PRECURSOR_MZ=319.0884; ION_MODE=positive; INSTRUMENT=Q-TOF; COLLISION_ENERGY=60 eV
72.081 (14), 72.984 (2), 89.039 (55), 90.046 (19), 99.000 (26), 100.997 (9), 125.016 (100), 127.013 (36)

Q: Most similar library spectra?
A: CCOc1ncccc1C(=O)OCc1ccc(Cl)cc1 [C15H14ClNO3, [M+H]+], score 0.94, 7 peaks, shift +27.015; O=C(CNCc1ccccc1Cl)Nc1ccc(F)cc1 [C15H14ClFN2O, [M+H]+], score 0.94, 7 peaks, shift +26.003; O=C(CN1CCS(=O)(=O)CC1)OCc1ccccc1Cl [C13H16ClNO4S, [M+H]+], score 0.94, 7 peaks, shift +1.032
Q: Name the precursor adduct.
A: [M+H]+
Q: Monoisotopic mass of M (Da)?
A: 318.0805
Q: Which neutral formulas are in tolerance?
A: C20H15O2P (+0.5 ppm), C12H16F5O2P (+1.0 ppm), C13H19ClN2O3S (+2.0 ppm), C17H16FO3P (-3.1 ppm), C12H16F2N4S2 (+8.4 ppm); 74 CHNOPSFCl formulas within 10 ppm
Q: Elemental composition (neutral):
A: C13H19ClN2O3S
Q: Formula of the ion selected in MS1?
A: C13H20ClN2O3S+
Q: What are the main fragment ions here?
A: 125.016 C7H6Cl+, 90.046 C7H6+, 89.039 C7H5+, 72.081 C4H10N+
Q: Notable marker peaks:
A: 125.016 = chlorobenzyl
Q: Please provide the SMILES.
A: CCCN(CC(=O)NC)S(=O)(=O)c1ccc(Cl)cc1C
